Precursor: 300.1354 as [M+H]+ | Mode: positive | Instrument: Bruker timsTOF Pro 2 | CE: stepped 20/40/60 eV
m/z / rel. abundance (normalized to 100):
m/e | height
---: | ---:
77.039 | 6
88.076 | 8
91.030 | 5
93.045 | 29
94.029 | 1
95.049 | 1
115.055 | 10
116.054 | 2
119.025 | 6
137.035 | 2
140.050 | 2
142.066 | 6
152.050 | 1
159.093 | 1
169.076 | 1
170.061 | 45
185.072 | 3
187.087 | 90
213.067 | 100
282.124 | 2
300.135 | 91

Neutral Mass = 299.1270
Precursor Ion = C16H18N3O3+
Diagnostic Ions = 77.039 = phenyl
Formula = C16H17N3O3
Rdbe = 10
Groups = alcohol, urea, benzene ring, pyridine
Smiles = O=C(Nc1cccc(Oc2ccccc2)n1)NC1CC(O)C1
